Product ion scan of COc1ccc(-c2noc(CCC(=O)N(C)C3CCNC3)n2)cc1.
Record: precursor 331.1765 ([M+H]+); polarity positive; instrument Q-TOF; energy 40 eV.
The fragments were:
0-5%: 86.061 [C4H8NO+],99.093 [C5H11N2+],149.071 [C8H9N2O+],160.077,165.103,186.056 [C11H8NO2+]
5-30%: 70.067 [C4H8N+],84.082 [C5H10N+],95.061 [C5H7N2+],101.109 [C5H13N2+],109.077 [C6H9N2+],114.056,124.076 [C7H10NO+],127.088 [C6H11N2O+],152.071,155.119 [C8H15N2O+],183.114,203.082 [C11H11N2O2+]
30-100%: 137.072 [C7H9N2O+],155.082
